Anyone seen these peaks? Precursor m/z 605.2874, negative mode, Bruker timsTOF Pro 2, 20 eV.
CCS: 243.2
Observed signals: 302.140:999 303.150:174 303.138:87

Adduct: [2M-H]-
Formula: C17H21NO4
Fragments: 302.140 C17H20NO4-
Rdbe: 8
